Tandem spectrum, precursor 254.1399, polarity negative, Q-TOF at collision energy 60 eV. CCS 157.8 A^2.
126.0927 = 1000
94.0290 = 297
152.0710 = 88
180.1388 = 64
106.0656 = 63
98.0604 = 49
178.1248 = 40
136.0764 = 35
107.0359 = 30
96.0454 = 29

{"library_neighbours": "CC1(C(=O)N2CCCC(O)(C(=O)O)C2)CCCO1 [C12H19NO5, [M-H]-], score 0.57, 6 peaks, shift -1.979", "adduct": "[M-H]-", "formula": "C13H21NO4", "fragments": "180.1388 C11H18NO-; 152.0710 C8H10NO2-; 126.0927 C7H12NO-; 106.0656 C7H8N-; 94.0290 C5H4NO-", "rdbe": "4", "smiles": "O=C(O)C1CCCC(C(=O)NCC2(CO)CC2)C1"}
